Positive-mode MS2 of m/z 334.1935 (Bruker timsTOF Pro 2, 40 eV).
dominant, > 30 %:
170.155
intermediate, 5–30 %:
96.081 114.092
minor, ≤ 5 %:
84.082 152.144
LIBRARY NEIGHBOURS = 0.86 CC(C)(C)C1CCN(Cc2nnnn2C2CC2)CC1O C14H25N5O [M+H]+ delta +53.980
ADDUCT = [M+H]+
NEUTRAL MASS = 333.1853
CANDIDATE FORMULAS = C15H25F2N3O3 (-0.5 ppm), C11H24FN9S (+0.8 ppm), C19H28NO2P (+1.4 ppm), C18H24FN3O2 (+2.9 ppm); 27 CHNOPSFCl formulas within 10 ppm
FORMULA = C18H24FN3O2
FRAGMENTS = 170.155 C10H20NO+, 114.092 C6H12NO+, 96.081 C6H10N+, 84.082 C5H10N+
DIAGNOSTIC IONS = 84.082 = tetrahydropyridinium (piperidine type)
GROUPS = alcohol, tertiary amine, benzene ring, piperidine, aryl fluoride
NAME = 4-{2-[5-(2-fluorophenyl)-1,3,4-oxadiazol-2-yl]piperidin-1-yl}-2-methylbutan-2-ol
SMILES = CC(C)(O)CCN1CCCCC1c1nnc(-c2ccccc2F)o1
